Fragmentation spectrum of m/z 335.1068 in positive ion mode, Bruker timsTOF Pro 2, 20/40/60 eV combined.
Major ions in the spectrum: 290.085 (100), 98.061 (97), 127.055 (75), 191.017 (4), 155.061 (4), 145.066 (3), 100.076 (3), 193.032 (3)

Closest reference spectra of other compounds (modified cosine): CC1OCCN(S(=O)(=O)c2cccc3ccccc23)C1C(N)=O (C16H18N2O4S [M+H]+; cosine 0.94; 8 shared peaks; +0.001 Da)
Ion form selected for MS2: [M+H]+
Determine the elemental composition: C16H18N2O4S
functional_groups: amide, sulfonamide, benzene ring, morpholine
Structure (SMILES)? CC1OCCN(S(=O)(=O)c2ccc3ccccc3c2)C1C(N)=O
Name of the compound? (2R,3S)-2-methyl-4-(naphthalene-2-sulfonyl)morpholine-3-carboxamide
